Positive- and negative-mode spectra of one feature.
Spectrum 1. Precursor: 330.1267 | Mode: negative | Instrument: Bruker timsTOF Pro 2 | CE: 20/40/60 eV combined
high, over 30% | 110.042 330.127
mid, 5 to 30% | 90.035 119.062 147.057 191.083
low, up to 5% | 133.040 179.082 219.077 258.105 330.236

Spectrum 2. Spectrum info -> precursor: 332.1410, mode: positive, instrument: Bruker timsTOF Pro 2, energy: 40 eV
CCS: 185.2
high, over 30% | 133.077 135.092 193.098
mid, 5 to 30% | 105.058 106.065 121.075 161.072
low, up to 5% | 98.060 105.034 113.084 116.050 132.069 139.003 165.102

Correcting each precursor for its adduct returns 331.1340 from 330.1267 as [M-H]-; 331.1337 from 332.1410 as [M+H]+.
Formula: C17H18FN3O3
Fragments: from the [M-H]- precursor, 191.083 C10H11N2O2-, 179.082 C9H11N2O2-, 147.057 C8H7N2O-, 110.042 C6H5FN-, 90.035 C6H4N-
Smiles: COCC(=O)Nc1cccc(NCC(=O)Nc2cccc(F)c2)c1
